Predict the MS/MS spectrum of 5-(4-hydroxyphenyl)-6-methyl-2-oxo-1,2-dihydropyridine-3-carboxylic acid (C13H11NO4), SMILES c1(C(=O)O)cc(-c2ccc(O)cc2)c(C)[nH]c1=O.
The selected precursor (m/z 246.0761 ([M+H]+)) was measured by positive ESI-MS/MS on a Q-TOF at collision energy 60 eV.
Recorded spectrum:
* 77.039 -> 52
* 91.055 -> 54
* 101.039 -> 9
* 102.047 -> 14
* 103.055 -> 41
* 107.049 -> 7
* 115.055 -> 81
* 117.070 -> 20
* 126.047 -> 10
* 127.055 -> 100
* 131.049 -> 51
* 144.057 -> 23
* 145.065 -> 66
* 156.044 -> 8
* 157.053 -> 16
* 170.060 -> 7
Collision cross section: 154.6
